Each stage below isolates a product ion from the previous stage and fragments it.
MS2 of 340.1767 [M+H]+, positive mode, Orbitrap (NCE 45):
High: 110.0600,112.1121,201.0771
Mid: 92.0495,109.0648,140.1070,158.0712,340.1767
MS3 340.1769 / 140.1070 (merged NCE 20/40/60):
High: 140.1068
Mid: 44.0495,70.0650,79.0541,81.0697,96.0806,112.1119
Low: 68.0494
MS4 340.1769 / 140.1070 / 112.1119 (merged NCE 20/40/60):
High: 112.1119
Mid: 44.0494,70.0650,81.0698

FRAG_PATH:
C18H22N5O2+, minus C10H8N4O gives C8H14NO+, minus CO gives C7H14N+
FORMULA: C18H21N5O2
SMILES: CN1C(=O)N(c2ccnn2Cc2ccccn2)C(=O)C12CCCCC2
